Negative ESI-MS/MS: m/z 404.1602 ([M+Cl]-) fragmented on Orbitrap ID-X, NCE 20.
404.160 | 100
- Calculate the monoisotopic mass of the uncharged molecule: 369.1913
- What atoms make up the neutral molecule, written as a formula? C18H23N7O2
